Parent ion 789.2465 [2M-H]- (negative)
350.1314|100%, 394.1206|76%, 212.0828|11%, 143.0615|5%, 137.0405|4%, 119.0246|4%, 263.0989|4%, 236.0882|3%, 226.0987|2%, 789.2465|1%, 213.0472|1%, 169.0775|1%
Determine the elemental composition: C21H18FN3O4. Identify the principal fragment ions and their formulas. 394.1206 C21H17FN3O4-; 212.0828 C12H10N3O-; 143.0615 C9H7N2-. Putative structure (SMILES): O=C(O)c1cc(C(=O)N2CCOC(c3cccc(F)c3)C2)n(-c2ccccc2)n1. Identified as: 5-[2-(3-fluorophenyl)morpholine-4-carbonyl]-1-phenyl-1H-pyrazole-3-carboxylic acid. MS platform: Bruker timsTOF Pro 2. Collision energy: 20/40/60 eV combined. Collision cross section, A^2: 264.0.
